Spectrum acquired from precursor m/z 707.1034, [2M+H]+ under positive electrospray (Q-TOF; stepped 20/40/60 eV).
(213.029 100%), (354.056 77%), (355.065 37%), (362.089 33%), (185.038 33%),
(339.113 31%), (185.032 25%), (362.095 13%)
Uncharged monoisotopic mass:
353.0489
Which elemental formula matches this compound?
C16H16ClNO4S
Resolved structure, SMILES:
COC(=O)C(NC(=O)Cc1ccsc1)c1ccc(OC)c(Cl)c1
